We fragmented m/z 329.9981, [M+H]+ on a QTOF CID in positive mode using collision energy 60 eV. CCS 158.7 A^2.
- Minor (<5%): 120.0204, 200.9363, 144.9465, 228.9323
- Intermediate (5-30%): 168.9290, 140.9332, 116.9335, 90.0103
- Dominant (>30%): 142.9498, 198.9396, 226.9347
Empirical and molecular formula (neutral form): C12H12BrNO5. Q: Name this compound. 3-[1-(6-bromo-1,3-dioxaindan-5-yl)-N-methylformamido]propanoic acid. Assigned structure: CN(CCC(=O)O)C(=O)c1cc2c(cc1Br)OCO2.
